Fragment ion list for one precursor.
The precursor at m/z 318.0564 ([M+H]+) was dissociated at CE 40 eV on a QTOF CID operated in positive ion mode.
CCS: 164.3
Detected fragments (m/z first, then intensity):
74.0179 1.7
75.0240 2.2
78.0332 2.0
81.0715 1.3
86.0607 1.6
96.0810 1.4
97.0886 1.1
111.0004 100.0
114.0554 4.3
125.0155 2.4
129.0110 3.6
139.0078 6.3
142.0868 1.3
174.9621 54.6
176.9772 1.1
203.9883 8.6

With [M+H]+ as the ion type, we get M = 318.0564 - 1.0073 = 317.0491.
Elemental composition C13H16ClNO4S (+0.8 ppm, RDBE 6), picked from 72 formulas within 10 ppm.
The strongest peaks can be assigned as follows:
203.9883 C7H7ClNO2S+, loss of C6H10O2
174.9621 C6H4ClO2S+, loss of C7H13NO2
114.0554 C5H8NO2+, loss of C8H9ClO2S
111.0004 C6H4Cl+, loss of C7H13NO4S
Each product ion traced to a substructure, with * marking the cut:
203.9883 *CN(*)S(=O)(=O)c1cccc(Cl)c1
174.9621 *S(=O)(=O)c1cccc(Cl)c1
114.0554 *C1C(C(=O)O)CCN1*
111.0004 *c1cccc(Cl)c1
Spectrum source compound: CCC1C(C(=O)O)CCN1S(=O)(=O)c1cccc(Cl)c1, C13H16ClNO4S.
